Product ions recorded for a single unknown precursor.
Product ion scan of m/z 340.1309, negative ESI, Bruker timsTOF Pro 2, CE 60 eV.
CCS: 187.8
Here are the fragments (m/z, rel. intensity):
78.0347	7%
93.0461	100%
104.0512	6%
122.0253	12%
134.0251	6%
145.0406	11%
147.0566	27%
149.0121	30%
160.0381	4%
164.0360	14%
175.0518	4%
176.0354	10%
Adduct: [M-H]-
Formula: C18H19N3O4
Smiles: c1cc(NC(=O)C2CC(=O)N(c3ccc(OC)cc3OC)C2)ccn1
